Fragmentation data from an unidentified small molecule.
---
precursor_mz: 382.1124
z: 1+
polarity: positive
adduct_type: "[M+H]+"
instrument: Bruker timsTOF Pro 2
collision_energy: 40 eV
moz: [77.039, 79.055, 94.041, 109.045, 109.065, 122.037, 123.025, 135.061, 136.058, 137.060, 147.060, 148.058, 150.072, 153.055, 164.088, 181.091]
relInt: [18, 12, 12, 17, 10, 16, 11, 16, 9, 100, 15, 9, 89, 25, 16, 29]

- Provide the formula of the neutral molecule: C18H20FNO5S
- Structural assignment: COc1ccc(S(=O)(=O)N2CCOC(c3ccc(F)cc3)C2)cc1OC
